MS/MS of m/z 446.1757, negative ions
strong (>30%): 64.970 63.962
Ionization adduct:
[M-H]-
Formulas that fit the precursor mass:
C22H29N3O5S (+0.4 ppm), C17H36Cl2N3O4P (+2.1 ppm), C18H33F3NO4PS (+2.2 ppm), C17H24F3N7O4 (-2.7 ppm), C13H28F3N9OS2 (+4.3 ppm); 82 CHNOPSFCl formulas within 5 ppm
Anyone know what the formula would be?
C22H29N3O5S
Annotate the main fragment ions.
64.970 HO2S-, 63.962 O2S-
Propose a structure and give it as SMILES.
O(C)c1cc(OC)cc(C(=O)NCCCS(=O)(=O)N2CCN(c3ccccc3)CC2)c1
Which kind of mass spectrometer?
Orbitrap ID-X
Energy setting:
NCE 60%
